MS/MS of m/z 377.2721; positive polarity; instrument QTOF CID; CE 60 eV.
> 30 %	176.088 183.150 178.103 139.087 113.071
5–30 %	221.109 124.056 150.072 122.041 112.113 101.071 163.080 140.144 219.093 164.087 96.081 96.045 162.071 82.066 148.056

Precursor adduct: [M+H]+
Provide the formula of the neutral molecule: C21H33FN4O
Top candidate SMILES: C(=O)(NCCCN1CCCCC1C)NCC1CCN(c2ccc(F)cc2)C1
